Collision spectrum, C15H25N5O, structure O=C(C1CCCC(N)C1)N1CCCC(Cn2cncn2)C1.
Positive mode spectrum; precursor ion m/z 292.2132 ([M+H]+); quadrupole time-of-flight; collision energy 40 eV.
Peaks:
tall (above 30% of base peak): 81.0706 [C6H9+] 98.0970 [C6H12N+] 167.1296 [C8H15N4+]
medium (5-30%): 79.0549 [C6H7+] 83.0863 [C6H11+] 126.0915 [C7H12NO+] 193.1089 [C9H13N4O+] 275.1875 [C15H23N4O+]
short (below 5%): 77.0391 [C6H5+] 109.0650 [C7H9O+] 206.1548 [C13H20NO+]
